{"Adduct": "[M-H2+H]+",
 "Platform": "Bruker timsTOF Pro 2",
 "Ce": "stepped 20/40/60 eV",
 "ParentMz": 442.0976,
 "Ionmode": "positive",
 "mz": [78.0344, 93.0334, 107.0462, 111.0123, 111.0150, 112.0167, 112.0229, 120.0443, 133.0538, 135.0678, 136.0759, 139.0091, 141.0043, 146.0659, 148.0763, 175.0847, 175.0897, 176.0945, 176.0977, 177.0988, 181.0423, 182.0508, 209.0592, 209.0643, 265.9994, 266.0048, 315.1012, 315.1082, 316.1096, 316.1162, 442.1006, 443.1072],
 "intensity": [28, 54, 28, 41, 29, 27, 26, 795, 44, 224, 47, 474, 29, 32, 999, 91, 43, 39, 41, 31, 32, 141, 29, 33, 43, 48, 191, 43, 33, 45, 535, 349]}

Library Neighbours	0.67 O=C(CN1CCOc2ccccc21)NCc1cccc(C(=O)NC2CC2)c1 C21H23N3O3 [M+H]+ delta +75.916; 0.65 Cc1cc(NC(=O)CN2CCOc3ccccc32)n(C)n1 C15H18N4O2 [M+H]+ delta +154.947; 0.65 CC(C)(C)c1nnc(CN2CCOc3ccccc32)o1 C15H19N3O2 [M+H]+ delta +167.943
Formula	C22H22ClN3O3S
Precursor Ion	C22H21ClN3O3S+
Smiles	Cc1nc(COc2ccc(Cl)cc2)sc1C(=O)N1CCN(c2ccc(O)cc2)CC1
